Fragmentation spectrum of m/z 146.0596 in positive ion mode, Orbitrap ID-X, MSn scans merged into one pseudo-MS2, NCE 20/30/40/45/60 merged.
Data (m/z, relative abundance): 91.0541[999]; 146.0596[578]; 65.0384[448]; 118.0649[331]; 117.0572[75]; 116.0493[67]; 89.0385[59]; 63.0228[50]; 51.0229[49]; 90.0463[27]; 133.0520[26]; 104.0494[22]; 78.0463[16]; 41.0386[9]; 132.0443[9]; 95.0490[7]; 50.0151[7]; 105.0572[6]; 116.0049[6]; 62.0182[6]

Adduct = [M+H-H2O]+
Formula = C9H9NO2
Rdbe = 6
Groups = carboxylic acid, aniline nitrogen, benzene ring
Smiles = O=C(O)c1cccc2c1NCC2
